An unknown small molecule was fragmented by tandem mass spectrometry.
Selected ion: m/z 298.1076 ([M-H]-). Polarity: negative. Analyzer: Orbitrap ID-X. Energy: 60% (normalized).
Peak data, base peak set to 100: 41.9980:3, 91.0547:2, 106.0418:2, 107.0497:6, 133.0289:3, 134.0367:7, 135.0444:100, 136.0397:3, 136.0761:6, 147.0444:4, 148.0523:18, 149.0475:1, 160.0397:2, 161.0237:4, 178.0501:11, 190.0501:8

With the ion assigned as [M-H]-, the free molecule has mass 298.1076 + 1.0073 = 299.1149.
5 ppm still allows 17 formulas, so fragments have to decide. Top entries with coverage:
C12H18ClN5O2 -0.1 ppm, 92%
C11H18N5O3P +0.5 ppm, 100%
C10H14FN7O3 +2.2 ppm, 100%
C17H17NO4 -2.9 ppm, 100%
Coverage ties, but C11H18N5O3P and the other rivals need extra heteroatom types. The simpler C17H17NO4 is right (-2.9 ppm; RDBE 10).
Annotated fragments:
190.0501 C10H8NO3-, loss of C7H8O
178.0501 C9H8NO3-, loss of C8H8O
148.0523 C9H8O2-, loss of C8H8NO2
136.0761 C8H10NO-, loss of a caffeoyl unit (C9H6O3)
135.0444 C8H7O2-, loss of C9H9NO2
134.0367 C8H6O2-, loss of C9H10NO2
107.0497 C7H7O-, loss of C10H9NO3
Annotation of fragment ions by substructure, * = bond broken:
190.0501 *CNC(=O)C=Cc1ccc(O)c(O)c1
178.0501 *NC(=O)C=Cc1ccc(O)c(O)c1
136.0761 *NCCc1ccc(O)cc1
135.0444 *C=Cc1ccc(O)c(O)c1
Class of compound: Phenylpropanoids and polyketides / Cinnamic acids and derivatives
In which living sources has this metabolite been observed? Lycium chinense, Limoniastrum guyonianum and 4 more
Hit: n-trans-caffeoyltyramine, C17H17NO4, O=C(C=Cc1ccc(O)c(O)c1)NCCc1ccc(O)cc1
